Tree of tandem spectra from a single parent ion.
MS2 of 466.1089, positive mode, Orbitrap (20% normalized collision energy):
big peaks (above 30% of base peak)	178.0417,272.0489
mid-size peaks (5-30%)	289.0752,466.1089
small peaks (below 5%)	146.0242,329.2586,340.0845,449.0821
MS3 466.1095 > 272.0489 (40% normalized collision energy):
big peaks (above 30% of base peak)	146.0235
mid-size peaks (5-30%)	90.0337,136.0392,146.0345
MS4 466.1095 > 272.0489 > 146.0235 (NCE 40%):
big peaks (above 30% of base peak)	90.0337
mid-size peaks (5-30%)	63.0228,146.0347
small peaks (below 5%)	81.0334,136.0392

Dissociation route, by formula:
C23H21ClN5O2S+ -(C10H11ClN2)-> C13H10N3O2S+ -(C5H6N2S)-> C8H4NO2+
1. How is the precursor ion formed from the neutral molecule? [M+H]+
2. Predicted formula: C23H20ClN5O2S
3. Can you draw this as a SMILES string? O=C(NCCc1c[nH]c2ccc(Cl)cc12)c1cccc(NC(=O)c2nnc(C3CC3)s2)c1
4. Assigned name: N-(3-{[2-(5-CHLORO-1H-INDOL-3-YL)ETHYL]CARBAMOYL}PHENYL)-5-CYCLOPROPYL-1,3,4-THIADIAZOLE-2-CARBOXAMIDE
